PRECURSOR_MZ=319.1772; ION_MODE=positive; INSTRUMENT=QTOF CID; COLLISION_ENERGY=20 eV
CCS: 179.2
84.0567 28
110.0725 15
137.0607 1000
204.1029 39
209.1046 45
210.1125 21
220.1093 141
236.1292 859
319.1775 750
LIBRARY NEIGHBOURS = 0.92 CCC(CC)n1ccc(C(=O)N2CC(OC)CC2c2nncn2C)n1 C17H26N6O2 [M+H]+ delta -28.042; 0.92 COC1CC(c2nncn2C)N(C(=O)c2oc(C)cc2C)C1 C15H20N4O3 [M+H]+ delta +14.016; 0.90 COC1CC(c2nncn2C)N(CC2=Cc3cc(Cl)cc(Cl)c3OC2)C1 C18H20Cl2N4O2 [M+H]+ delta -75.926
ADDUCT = [M+H]+
FORMULA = C16H22N4O3
NAME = 3-[(2S,4R)-1-(5-ethyl-4-methylfuran-2-carbonyl)-4-methoxypyrrolidin-2-yl]-4-methyl-4H-1,2,4-triazole
SMILES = CCc1oc(C(=O)N2CC(OC)CC2c2nncn2C)cc1C
